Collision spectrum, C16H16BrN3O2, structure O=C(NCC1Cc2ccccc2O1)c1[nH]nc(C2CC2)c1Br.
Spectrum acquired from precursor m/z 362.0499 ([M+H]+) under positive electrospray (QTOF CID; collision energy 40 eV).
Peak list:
[212.966,100] C7H6BrN2O+
[133.066,20] C9H9O+
[105.071,12] C8H9+
[78.047,11] C6H6+
[105.034,5] C7H5O+
[107.049,4] C7H7O+
[77.039,3] C6H5+
CCS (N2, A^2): 172.9
